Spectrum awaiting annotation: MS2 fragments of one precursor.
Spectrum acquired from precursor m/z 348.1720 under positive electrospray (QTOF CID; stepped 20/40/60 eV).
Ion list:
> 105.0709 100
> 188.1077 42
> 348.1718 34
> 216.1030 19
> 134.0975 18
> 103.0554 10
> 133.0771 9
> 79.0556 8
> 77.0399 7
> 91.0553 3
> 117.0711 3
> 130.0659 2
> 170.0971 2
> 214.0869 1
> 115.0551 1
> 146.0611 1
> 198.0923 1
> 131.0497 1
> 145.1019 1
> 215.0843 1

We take [M+H]+, so the intact neutral weighs 348.1720 - 1.0073 = 347.1647 Da.
Formula: C21H21N3O2, +3.9 ppm, RDBE 13 (one of 49 candidates at 10 ppm).
Proposed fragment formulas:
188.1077 C12H14NO+, loss of C9H8N2O
134.0975 C9H12N+, loss of C12H10N2O2
133.0771 C8H9N2+, loss of C13H13NO2
105.0709 C8H9+, loss of C13H13N3O2
103.0554 C8H7+, loss of C13H15N3O2
79.0556 C6H7+, loss of C15H15N3O2
77.0399 C6H5+, loss of C15H17N3O2; phenyl
Output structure Cc1ccc(-c2noc(C3CC(=O)N(CCc4ccccc4)C3)n2)cc1, formula C21H21N3O2.
